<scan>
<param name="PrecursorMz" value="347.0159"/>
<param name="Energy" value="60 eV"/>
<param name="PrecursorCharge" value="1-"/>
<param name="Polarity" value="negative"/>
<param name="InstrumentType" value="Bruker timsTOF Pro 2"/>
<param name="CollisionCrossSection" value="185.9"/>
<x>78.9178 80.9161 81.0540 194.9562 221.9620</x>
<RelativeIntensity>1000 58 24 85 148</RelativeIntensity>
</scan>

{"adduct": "[M-H]-", "formula": "C14H13BrN4O2", "diagnostic_ions": "78.9178 = bromide", "smiles": "CC(=O)N1CC(C(=O)Nc2ccc3cc(Br)cnc3n2)C1"}
